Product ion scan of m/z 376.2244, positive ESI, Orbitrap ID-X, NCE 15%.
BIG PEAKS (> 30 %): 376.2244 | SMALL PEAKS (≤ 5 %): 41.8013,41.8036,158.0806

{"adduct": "[M+H]+", "neutral_mass": "375.2171", "formula": "C21H25N7"}
